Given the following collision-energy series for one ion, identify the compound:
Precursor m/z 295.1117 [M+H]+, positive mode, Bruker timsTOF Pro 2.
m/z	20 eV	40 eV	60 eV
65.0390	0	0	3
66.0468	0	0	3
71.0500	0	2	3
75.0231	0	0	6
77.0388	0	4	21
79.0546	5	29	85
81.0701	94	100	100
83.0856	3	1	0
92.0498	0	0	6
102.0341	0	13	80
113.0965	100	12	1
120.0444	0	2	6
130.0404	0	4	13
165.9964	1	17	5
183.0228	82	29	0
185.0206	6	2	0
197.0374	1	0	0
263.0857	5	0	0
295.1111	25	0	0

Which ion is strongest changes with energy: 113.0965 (C7H13O+) at the low end, 81.0701 (C6H9+) at the high end.
Question: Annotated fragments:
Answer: 183.0228 C7H7N2O2S+; 165.9964 C7H4NO2S+; 113.0965 C7H13O+; 102.0341 C7H4N+; 81.0701 C6H9+; 79.0546 C6H7+; 77.0388 C6H5+
Question: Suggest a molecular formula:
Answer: C14H18N2O3S
Question: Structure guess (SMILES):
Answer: COC1CCCCC1NS(=O)(=O)c1ccccc1C#N
Question: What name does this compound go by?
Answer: 2-cyano-N-(2-methoxycyclohexyl)benzene-1-sulfonamide
